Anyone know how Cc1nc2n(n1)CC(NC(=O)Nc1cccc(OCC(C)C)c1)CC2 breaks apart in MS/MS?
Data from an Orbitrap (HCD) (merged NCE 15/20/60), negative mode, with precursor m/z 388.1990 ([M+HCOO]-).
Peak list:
	41.998;0.022
	44.998;0.116
	107.037;0.701
	108.045;0.069
	164.108;0.687
	177.078;0.123
	342.193;1.000
